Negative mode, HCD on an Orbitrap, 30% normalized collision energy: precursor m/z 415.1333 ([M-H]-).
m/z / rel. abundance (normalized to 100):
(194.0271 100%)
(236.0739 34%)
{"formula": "C21H24N2O5S", "smiles": "CCCn1cc(S(=O)(=O)CC(=O)Nc2ccc(OC)cc2OC)c2ccccc21"}
